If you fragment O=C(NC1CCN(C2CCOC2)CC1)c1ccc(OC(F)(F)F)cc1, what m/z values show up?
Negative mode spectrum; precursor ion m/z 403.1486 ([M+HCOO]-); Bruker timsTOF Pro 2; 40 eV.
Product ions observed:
MZ <- c(84.9912, 161.0190, 161.0220, 161.0273, 329.1133, 357.1456)
relInt <- c(52, 18, 30, 12, 3, 100)
ann <- c("CF3O-", NA, "C7H4F3O-", NA, NA, "C17H20F3N2O3-")
